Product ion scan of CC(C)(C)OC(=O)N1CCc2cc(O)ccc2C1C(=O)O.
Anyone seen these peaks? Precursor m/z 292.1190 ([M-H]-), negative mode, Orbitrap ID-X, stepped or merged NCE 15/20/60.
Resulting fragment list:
57.0340 : 25.6
73.0652 : 21.3
119.0494 : 6.7
146.0604 : 100.0
162.0553 : 39.7
174.0552 : 13.7
188.0343 : 9.2
246.1121 : 14.5
248.1282 : 22.6
292.1183 : 33.4
